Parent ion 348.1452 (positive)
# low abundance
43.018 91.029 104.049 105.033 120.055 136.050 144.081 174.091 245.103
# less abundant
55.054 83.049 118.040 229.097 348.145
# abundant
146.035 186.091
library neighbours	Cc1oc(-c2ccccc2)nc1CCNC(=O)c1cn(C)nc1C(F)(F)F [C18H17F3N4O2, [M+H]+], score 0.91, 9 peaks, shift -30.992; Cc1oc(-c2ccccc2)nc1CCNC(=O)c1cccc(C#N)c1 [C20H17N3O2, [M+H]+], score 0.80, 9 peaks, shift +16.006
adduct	[M+H]+
formula	C19H17N5O2
smiles	Cc1oc(-c2ccccc2)nc1CCNC(=O)c1cnn2ccncc12
instrument	Orbitrap ID-X
collision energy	merged NCE 20/30/60
